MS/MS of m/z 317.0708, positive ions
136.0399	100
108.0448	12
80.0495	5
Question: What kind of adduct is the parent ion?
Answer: [M+H]+
Question: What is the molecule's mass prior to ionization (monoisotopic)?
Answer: 316.0630
Question: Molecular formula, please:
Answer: C14H12N4O3S
Question: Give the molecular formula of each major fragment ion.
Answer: 136.0399 C7H6NO2+; 108.0448 C6H6NO+; 80.0495 C5H6N+
Question: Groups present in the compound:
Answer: amide, pyridine, thiophene
Question: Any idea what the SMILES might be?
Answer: Cc1ccc(C(=O)NCc2nc(-c3ccsc3)no2)c(=O)[nH]1
Question: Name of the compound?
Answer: 6-methyl-2-oxo-N-{[3-(thiophen-3-yl)-1,2,4-oxadiazol-5-yl]methyl}-1,2-dihydropyridine-3-carboxamide
Question: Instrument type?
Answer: Bruker timsTOF Pro 2
Question: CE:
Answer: 40 eV
Question: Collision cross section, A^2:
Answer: 172.9
